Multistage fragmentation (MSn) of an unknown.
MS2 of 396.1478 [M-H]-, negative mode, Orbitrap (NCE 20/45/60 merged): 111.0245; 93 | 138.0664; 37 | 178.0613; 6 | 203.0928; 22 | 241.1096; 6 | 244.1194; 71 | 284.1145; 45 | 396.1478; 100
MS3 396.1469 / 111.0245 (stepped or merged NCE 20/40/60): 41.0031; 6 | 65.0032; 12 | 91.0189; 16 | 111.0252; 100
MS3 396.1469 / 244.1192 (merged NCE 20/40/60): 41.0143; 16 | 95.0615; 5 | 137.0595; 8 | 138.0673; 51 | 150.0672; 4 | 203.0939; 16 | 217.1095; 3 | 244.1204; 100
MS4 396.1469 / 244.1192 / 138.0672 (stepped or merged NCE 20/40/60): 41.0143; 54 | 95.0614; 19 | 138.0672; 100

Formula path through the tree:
C20H19FN5O3-, minus C8H5FO2 gives C12H14N5O-
FORMULA	C20H20FN5O3
SMILES	Cc1[nH]c(-n2nc(C3CC3)cc2NC(=O)COc2ccccc2F)nc(=O)c1C
